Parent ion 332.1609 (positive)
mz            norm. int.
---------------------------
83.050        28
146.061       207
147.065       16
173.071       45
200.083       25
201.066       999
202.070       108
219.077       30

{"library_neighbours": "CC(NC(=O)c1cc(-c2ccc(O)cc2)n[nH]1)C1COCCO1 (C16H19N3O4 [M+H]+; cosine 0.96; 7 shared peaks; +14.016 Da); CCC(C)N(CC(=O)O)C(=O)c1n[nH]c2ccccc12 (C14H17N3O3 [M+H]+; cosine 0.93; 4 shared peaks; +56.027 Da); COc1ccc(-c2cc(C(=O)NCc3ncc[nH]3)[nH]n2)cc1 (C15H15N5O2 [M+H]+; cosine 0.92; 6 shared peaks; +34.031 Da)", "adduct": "[M+H]+", "candidate_formulas": "C17H21N3O4 (+1.3 ppm), C14H25ClF3NO2 (+3.1 ppm), C18H22FN3S (+5.4 ppm); 44 CHNOPSFCl formulas within 10 ppm", "formula": "C17H21N3O4", "fragments": "201.066 C11H9N2O2+, 173.071 C10H9N2O+", "smiles": "COc1ccc(-c2cc(C(=O)NC3COCCC3OC)[nH]n2)cc1", "instrument": "Bruker timsTOF Pro 2", "collision_energy": "40 eV", "ccs": "182.2"}
